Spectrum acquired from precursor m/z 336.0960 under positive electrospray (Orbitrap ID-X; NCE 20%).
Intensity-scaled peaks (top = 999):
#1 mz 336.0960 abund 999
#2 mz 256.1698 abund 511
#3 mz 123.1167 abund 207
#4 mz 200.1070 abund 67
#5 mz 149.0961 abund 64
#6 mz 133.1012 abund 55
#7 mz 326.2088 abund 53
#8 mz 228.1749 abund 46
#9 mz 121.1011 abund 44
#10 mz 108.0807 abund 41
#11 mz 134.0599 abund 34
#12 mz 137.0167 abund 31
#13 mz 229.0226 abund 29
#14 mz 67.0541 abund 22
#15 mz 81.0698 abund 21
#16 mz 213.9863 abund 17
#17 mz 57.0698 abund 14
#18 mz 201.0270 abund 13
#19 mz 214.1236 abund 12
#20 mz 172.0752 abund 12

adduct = [M+H]+
neutral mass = 335.0885
precursor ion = C17H23BrNO+
fragments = 256.1698 C17H22NO+; 200.1070 C13H14NO+; 149.0961 C10H13O+; 133.1012 C10H13+; 123.1167 C9H15+
neutral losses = BrH (hydrogen bromide) to 256.1698
formula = C17H22BrNO
rdbe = 7
groups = amide, benzene ring
smiles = Cc1cccc(NC(=O)C23CCC(C)(C2Br)C3(C)C)c1
